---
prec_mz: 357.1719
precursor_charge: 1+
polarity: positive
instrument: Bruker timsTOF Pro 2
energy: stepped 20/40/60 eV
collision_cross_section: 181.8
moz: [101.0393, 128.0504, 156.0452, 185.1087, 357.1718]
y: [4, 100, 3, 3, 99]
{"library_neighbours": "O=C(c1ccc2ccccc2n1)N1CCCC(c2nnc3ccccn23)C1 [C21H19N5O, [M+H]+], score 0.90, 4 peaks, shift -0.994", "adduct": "[M+H]+", "candidate_formulas": "C9H19F3N10O2 (+0.5 ppm), C11H25FN6O4S (+1.2 ppm), C22H20N4O (+2.6 ppm), C12H26FN4O5P (+6.0 ppm); 57 CHNOPSFCl formulas within 10 ppm", "formula": "C22H20N4O", "smiles": "O=C(c1ccc2ccccc2n1)N1CCC(c2nc3ccccc3[nH]2)CC1"}
